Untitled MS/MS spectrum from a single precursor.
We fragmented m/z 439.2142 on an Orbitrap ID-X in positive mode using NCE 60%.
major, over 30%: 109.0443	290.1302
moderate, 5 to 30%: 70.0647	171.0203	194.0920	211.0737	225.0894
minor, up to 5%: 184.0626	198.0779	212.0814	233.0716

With [M+H]+ as the ion type, we get M = 439.2142 - 1.0073 = 438.2069.
Accurate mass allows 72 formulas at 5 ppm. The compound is C24H27FN4O3 (+0.5 ppm, 13 rings plus double bonds).
Candidate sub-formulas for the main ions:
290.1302 C15H17FN3O2+, loss of C9H11NO
194.0920 C9H12N3O2+, loss of C15H16FNO
109.0443 C7H6F+, loss of C17H22N4O3; fluorobenzyl
70.0647 C4H8N+, loss of C20H20FN3O3
Bond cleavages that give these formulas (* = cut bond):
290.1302 *CN1CCC2(CC1)NC(=O)N(Cc1ccc(F)cc1)C2=O
194.0920 *CN1CCC2(CC1)NC(=O)N(C*)C2=O
109.0443 *Cc1ccc(F)cc1
Everything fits c1ccccc1CCNC(=O)CN1CCC2(CC1)NC(=O)N(Cc1ccc(F)cc1)C2=O, a C24H27FN4O3 molecule.
